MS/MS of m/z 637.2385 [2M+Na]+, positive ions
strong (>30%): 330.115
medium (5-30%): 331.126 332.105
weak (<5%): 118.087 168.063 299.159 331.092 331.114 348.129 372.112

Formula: C16H21NO3S
Name: 3-hydroxy-N-{[(2S,3R)-2-phenyloxolan-3-yl]methyl}thiolane-3-carboxamide
Smiles: O=C(NCC1CCOC1c1ccccc1)C1(O)CCSC1
Instrument: Bruker timsTOF Pro 2
Collision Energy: 20/40/60 eV combined
Ccs: 242.1
